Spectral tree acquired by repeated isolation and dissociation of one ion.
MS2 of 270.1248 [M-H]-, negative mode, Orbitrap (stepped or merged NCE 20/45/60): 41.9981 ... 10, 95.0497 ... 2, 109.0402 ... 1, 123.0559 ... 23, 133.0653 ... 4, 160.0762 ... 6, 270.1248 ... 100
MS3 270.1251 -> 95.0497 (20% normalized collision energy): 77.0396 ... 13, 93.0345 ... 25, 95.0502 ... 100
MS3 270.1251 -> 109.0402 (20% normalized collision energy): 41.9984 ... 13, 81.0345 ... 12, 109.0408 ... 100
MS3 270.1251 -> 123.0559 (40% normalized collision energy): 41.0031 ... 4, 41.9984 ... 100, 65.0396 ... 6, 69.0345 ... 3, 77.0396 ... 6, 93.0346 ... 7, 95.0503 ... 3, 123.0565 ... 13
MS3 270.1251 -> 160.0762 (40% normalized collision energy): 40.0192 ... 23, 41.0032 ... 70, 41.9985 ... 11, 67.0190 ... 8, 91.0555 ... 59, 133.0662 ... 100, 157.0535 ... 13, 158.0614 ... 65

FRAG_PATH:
C15H16N3O2- -(C10H11NO)-> C5H5N2O-
C15H16N3O2- -(C9H9NO)-> C6H7N2O-
C15H16N3O2- -(C5H6N2O)-> C10H10NO-
Assigned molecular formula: C15H17N3O2. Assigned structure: Cc1ccc(C(=O)N2CCC(c3cc(O)[nH]n3)C2)cc1. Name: 3-[1-(4-methylbenzoyl)pyrrolidin-3-yl]-1H-pyrazol-5-ol.
